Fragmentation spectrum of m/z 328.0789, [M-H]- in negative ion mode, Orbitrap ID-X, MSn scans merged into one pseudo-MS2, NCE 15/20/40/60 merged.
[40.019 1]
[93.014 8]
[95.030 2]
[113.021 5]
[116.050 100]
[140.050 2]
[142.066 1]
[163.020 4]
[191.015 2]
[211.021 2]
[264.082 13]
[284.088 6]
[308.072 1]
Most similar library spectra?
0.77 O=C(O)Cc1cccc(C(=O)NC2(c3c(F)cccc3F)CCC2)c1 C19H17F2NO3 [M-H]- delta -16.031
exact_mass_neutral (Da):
329.0863
Formula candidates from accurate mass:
C15H18Cl2FN3 (0.0 ppm), C18H13F2NO3 (-0.5 ppm), C14H20NO4PS (+3.4 ppm); 35 CHNOPSFCl formulas within 5 ppm
Neutral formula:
C18H13F2NO3
Proposed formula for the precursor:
C18H12F2NO3-
Interpreted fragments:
264.082 C17H11FNO-, 116.050 C8H6N-, 93.014 C6H2F-
Report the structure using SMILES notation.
C(=O)(O)C(CC(=O)c1ccc(F)cc1F)c1c[nH]c2ccccc12
Chemical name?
Mitochonic acid 5
